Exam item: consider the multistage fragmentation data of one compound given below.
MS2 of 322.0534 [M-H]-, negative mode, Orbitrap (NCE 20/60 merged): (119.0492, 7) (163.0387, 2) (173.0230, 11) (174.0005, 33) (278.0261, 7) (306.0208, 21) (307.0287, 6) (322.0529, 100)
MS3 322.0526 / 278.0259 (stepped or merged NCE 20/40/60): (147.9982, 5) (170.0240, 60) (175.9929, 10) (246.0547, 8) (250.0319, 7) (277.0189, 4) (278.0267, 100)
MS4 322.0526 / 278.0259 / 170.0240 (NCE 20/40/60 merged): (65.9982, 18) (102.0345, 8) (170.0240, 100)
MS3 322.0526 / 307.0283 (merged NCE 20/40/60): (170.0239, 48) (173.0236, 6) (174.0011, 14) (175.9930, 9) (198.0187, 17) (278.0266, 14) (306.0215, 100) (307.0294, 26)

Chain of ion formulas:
C18H12NO3S-, minus C2H4O gives C16H8NO2S-
Elemental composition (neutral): C18H13NO3S
Translate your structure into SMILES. c12cc(CC)c(O)cc1occ(-c1nc3ccccc3s1)c2=O
